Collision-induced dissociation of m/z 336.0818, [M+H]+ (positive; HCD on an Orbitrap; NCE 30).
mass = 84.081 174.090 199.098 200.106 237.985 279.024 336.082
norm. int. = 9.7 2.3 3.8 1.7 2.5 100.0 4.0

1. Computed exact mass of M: 335.0746
2. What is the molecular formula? C14H18BrN5
3. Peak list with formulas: 279.024 C11H12BrN4+, 199.098 C11H11N4+, 84.081 C5H10N+
4. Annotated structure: CN1CCN(c2ncnc3c2c(Br)cn3C2CC2)CC1
